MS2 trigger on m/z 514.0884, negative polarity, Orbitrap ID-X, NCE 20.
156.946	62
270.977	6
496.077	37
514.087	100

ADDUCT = [M-H]-
FORMULA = C18H23N5O9P2
PRECURSOR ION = C18H22N5O9P2-
FRAGMENTS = 496.077 C18H20N5O8P2-, 156.946 CH3O5P2-
CLASS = Purine nucleotides / Purine ribonucleotides
SMILES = O=P(O)(O)CP(=O)(O)OCC1OC(n2cnc3c(NCc4ccccc4)ncnc32)C(O)C1O
